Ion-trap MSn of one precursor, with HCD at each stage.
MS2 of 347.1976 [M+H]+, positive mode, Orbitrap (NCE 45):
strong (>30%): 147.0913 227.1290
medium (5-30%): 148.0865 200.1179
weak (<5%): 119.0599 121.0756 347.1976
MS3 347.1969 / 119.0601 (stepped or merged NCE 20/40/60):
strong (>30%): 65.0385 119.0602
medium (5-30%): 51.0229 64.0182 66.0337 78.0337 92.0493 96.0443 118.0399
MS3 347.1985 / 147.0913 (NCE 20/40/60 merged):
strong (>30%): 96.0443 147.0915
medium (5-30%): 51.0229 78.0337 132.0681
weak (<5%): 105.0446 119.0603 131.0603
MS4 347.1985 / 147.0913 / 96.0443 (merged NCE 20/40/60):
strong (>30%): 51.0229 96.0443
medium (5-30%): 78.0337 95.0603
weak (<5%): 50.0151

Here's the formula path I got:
C20H23N6+, minus C13H16N4 gives C7H7N2+
C20H23N6+, minus C11H12N4 gives C9H11N2+
Formula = C20H22N6
Smiles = Cc1cccc(-c2nnc(C)c(N3CCN(c4ccccn4)CC3)n2)c1
Name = 6-METHYL-3-(3-METHYLPHENYL)-5-[4-(PYRIDIN-2-YL)PIPERAZIN-1-YL]-1,2,4-TRIAZINE
